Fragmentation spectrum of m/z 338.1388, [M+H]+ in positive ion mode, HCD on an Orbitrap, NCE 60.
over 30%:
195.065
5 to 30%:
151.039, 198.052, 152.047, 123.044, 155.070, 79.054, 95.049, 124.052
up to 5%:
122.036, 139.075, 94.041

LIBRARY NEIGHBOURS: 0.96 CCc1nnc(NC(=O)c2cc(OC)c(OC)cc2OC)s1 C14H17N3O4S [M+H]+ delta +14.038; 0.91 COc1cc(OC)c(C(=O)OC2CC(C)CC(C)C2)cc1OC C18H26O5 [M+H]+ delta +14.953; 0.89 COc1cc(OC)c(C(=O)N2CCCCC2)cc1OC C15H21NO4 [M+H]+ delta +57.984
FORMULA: C20H19NO4
FRAGMENTS: 195.065 C10H11O4+; 155.070 C8H11O3+; 152.047 C8H8O3+; 151.039 C8H7O3+; 139.075 C8H11O2+; 124.052 C7H8O2+; 123.044 C7H7O2+; 122.036 C7H6O2+
SMILES: COc1cc(OC)c(C(=O)Nc2cccc3ccccc23)cc1OC
